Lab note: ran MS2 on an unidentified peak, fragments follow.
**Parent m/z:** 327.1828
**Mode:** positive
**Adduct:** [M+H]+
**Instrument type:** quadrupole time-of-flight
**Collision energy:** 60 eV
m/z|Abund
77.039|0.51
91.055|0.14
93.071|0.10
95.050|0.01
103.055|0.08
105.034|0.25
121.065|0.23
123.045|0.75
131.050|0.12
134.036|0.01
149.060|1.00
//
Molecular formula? C18H22N4O2
Tentative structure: c1cc2c(cc1CN1CCC(n3cc(C4CC4)nn3)C1)OCCO2
